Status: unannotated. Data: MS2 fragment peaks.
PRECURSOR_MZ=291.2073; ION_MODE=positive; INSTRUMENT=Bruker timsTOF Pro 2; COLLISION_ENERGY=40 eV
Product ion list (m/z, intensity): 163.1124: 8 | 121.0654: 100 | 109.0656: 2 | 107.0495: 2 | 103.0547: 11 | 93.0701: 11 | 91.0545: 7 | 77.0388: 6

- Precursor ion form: [M+H]+
- MONOISOTOPIC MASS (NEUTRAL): 290.1994
- Ion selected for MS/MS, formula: C17H27N2O2+
- Main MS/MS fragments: 163.1124 C11H15O+, 121.0654 C8H9O+, 103.0547 C8H7+, 93.0701 C7H9+, 91.0545 C7H7+
- Give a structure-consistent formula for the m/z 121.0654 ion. C8H9O+
- Which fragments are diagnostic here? 91.0545 = benzyl/tropylium; 77.0388 = phenyl
- Chemical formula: C17H26N2O2
- Identify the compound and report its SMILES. CCCOc1cccc(CCNC(=O)NC2CC(C)C2)c1
- What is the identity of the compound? 3-(3-methylcyclobutyl)-1-[2-(3-propoxyphenyl)ethyl]urea
